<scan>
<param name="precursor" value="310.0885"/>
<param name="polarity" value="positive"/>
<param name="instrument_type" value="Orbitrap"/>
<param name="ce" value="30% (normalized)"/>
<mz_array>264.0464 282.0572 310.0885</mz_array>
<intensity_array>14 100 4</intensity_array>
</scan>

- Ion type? [M+H]+
- Formula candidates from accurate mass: C15H13F2NO4 (-0.1 ppm), C9H14F2N5O3P (+3.2 ppm), C9H19Cl2F2N3O2 (-3.3 ppm), C12H20ClNO4S (+3.5 ppm); 29 CHNOPSFCl formulas within 5 ppm
- State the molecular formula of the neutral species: C15H13F2NO4
- Which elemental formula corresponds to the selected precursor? C15H14F2NO4+
- Top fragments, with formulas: 282.0572 C13H10F2NO4+, 264.0464 C13H8F2NO3+
- Can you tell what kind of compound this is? Organoheterocyclic compounds > Quinolines and derivatives > Quinolones and derivatives
- What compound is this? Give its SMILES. CCOC(=O)c1cn2c3c(c(F)c(F)cc3c1=O)OCC2C
